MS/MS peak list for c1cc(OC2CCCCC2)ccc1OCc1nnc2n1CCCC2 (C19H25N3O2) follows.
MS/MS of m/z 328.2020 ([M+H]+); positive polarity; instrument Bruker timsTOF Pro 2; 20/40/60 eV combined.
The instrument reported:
30-100% at m/z 328.2028 [C19H26N3O2+]	246.1247 [C13H16N3O2+]	137.0953 [C9H13O+]	136.0877 [C7H10N3+].
5-30% at m/z 122.0720 [C6H8N3+].
0-5% at m/z 110.0720 [C5H8N3+]	97.0641 [C6H9O+].
Ion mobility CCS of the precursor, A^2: 192.4
